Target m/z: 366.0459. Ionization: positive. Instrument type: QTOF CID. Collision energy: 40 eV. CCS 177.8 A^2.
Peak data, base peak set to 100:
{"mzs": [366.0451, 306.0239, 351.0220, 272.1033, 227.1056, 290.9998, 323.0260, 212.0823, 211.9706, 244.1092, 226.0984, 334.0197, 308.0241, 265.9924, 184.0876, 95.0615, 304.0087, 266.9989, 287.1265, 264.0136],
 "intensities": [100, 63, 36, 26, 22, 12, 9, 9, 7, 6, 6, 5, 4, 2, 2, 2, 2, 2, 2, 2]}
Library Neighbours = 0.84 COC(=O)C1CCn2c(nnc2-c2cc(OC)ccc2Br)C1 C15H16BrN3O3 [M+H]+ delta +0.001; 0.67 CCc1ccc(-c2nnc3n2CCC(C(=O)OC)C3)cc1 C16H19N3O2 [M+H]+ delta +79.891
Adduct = [M+H]+
Formula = C15H16BrN3O3
Smiles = c1cc(-c2nnc3n2CCC(C(=O)OC)C3)cc(Br)c1OC
Name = methyl 3-(3-bromo-4-methoxyphenyl)-5H,6H,7H,8H-[1,2,4]triazolo[4,3-a]pyridine-7-carboxylate
